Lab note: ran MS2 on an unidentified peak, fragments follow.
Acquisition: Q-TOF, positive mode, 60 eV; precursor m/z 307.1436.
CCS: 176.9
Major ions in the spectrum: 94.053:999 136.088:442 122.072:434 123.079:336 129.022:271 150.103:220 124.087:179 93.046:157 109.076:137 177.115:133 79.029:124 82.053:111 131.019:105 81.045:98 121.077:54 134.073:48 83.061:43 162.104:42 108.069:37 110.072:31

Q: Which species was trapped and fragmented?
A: [M+H]+
Q: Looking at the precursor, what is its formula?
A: C14H20ClN6+
Q: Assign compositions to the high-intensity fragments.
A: 123.079 C6H9N3+; 122.072 C6H8N3+; 94.053 C5H6N2+
Q: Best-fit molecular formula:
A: C14H19ClN6
Q: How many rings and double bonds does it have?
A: 8
Q: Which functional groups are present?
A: tertiary amine; aniline nitrogen; piperazine; pyrazole; pyrimidine; aryl chloride
Q: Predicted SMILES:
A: Cc1nccc(N2CCN(Cc3c(Cl)cnn3C)CC2)n1
Q: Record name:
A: 4-{4-[(4-chloro-1-methyl-1H-pyrazol-5-yl)methyl]piperazin-1-yl}-2-methylpyrimidine
